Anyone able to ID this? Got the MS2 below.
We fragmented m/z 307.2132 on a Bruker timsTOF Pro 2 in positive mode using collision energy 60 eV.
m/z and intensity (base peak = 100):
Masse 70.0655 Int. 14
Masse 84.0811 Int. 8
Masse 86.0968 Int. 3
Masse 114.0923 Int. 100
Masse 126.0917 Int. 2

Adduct [M+H]+ -> M = 307.2132 - 1.0073 = 306.2059 Da
Formula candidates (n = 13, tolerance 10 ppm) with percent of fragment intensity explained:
C16H26N4O2 +1.1 ppm, 100%
C13H27FN4O3 -2.6 ppm, 100%
C14H31N2O3P -4.3 ppm, 100%
C9H23FN10O +6.2 ppm, 100%
C13H30N4O2S -9.9 ppm, 100%
Rather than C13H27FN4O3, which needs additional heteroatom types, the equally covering C16H26N4O2 is selected (+1.1 ppm, RDBE 6).
Fragment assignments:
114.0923 C6H12NO+, loss of C10H15N3O
84.0811 C5H10N+, loss of C11H17N3O2; tetrahydropyridinium (piperidine type)
70.0655 C4H8N+, loss of C12H19N3O2
Each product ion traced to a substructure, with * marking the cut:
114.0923 *C(C)N1CCOCC1
84.0811 *C1CCCCN1*
Taken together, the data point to CC(C(=O)N1CCCCC1Cn1cccn1)N1CCOCC1 (C16H26N4O2).
